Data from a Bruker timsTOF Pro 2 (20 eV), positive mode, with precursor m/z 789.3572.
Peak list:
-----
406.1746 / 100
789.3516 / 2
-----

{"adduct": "[2M+Na]+", "formula": "C21H25N3O4", "fragments": "406.1746 C21H25N3NaO4+"}
